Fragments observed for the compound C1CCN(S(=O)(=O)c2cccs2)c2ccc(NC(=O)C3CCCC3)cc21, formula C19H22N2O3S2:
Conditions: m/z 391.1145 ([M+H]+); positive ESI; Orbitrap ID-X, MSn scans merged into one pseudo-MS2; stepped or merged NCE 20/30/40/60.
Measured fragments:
147.0915:999[C9H11N2+] 132.0680:952 130.0650:645[C9H8N+] 104.0493:431[C7H6N+] 131.0602:392 103.0541:355[C8H7+] 77.0384:317[C6H5+] 69.0697:289[C5H9+] 95.0490:206[C6H7O+] 105.0572:145[C7H7N+] 243.1490:138[C15H19N2O+] 391.1143:129[C19H23N2O3S2+] 65.0385:125[C5H5+] 149.0231:122 51.0229:110[C4H3+] 78.0463:83[C6H6+] 145.0759:83[C9H9N2+] 131.0728:71[C9H9N+] 105.0446:71 120.0807:70[C8H10N+]
